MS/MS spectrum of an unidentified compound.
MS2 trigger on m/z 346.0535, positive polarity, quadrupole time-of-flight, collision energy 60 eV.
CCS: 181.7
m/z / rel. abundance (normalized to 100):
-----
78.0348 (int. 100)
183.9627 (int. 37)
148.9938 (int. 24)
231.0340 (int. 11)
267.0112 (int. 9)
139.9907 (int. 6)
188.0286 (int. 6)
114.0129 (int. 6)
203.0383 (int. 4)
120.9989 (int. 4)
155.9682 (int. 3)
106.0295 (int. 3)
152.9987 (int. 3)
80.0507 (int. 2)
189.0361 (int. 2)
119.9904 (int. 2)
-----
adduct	[M+H]+
neutral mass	345.0451
precursor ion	C15H13ClN5OS+
fragments	267.0112 C10H8ClN4OS+; 231.0340 C10H7N4OS+; 203.0383 C9H7N4S+; 188.0286 C9H6N3S+; 183.9627 C7H3ClNOS+; 120.9989 C6H3NS+; 114.0129 C3H4N3S+; 78.0348 C5H4N+
formula	C15H12ClN5OS
rdbe	12
groups	amide, benzene ring, pyridine, aryl chloride
name	N-{3-chloro-4-[(4-methyl-4H-1,2,4-triazol-3-yl)sulfanyl]phenyl}pyridine-2-carboxamide
smiles	Cn1cnnc1Sc1ccc(NC(=O)c2ccccn2)cc1Cl
